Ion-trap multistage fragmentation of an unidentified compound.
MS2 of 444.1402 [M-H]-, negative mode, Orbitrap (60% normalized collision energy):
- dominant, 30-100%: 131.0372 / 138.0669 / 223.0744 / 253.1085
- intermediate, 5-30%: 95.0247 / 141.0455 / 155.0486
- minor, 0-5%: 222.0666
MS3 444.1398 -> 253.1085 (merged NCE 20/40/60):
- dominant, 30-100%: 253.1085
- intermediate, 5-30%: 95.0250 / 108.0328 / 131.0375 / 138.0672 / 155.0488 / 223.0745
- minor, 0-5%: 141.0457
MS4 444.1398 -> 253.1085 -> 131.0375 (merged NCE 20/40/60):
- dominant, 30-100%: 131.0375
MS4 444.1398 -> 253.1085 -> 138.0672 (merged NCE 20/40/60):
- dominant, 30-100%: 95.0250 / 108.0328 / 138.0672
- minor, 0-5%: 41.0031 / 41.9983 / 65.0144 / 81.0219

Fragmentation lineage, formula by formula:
C20H17F3N7O2- -(C6H4F3N3O)-> C14H13N4O- -(C6H8N3)-> C8H5NO-
C20H17F3N7O2- -(C6H4F3N3O)-> C14H13N4O- -(C8H5N)-> C6H8N3O-
1. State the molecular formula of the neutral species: C20H18F3N7O2
2. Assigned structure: c1(CNC)cc(Oc2ccc3c(ccn3C(=O)Nc3cc(C(F)(F)F)n(C)n3)c2)ncn1
3. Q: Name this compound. Acrizanib
